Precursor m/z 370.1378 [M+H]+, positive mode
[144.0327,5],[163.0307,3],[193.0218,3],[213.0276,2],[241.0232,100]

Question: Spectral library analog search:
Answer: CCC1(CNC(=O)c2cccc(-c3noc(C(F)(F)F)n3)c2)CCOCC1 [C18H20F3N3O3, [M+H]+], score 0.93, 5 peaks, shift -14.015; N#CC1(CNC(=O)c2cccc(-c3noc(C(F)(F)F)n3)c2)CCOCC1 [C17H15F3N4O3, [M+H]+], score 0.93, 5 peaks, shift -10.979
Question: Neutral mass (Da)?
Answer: 369.1300
Question: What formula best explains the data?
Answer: C17H18F3N3O3
Question: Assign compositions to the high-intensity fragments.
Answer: 241.0232 C10H4F3N2O2+
Question: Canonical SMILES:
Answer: CC1(CNC(=O)c2cccc(-c3noc(C(F)(F)F)n3)c2)CCOCC1
Question: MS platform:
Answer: Bruker timsTOF Pro 2
Question: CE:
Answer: 40 eV
Question: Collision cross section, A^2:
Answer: 186.1
